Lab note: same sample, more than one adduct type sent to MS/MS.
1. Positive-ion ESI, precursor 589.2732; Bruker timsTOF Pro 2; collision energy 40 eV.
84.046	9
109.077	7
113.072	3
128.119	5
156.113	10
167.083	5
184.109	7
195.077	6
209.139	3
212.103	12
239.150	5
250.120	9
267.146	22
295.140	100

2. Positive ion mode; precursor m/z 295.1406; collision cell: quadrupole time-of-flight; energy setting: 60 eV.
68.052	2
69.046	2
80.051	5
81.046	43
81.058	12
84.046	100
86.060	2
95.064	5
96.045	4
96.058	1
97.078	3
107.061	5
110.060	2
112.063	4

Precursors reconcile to 294.1330 from 589.2732 as [2M+H]+, 294.1333 from 295.1406 as [M+H]+.
Chemical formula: C13H18N4O4
Major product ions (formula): from the [2M+H]+ precursor, 295.140 C13H19N4O4+; 267.146 C12H19N4O3+; 212.103 C9H14N3O3+; 156.113 C7H14N3O+; 84.046 C4H6NO+
Annotation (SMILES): CCc1noc(COC2CN(C(=O)C3CCC(=O)N3)C2)n1
